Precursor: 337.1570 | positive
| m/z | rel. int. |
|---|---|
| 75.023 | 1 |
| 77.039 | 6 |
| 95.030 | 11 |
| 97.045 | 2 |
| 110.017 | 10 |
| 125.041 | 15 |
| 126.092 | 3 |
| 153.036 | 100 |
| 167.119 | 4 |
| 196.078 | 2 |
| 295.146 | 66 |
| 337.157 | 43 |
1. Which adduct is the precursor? [M+H]+
2. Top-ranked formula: C17H21FN2O4
3. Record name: 1-[6-(2-fluoro-3-methoxybenzoyl)-octahydro-2H-pyrido[4,3-b][1,4]oxazin-4-yl]ethan-1-one
4. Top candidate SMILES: COc1cccc(C(=O)N2CCC3OCCN(C(C)=O)C3C2)c1F
5. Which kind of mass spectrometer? Bruker timsTOF Pro 2
6. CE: 20/40/60 eV combined
7. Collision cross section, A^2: 173.5
